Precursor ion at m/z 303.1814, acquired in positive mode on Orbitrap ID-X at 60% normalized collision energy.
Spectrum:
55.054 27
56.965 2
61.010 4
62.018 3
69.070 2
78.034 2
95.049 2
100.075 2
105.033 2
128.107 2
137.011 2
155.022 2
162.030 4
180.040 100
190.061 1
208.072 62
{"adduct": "[M+H]+", "formula": "C16H22N4O2", "smiles": "CCOc1ccc2nc(C(=O)NC3CCCCCC3)cn2n1"}
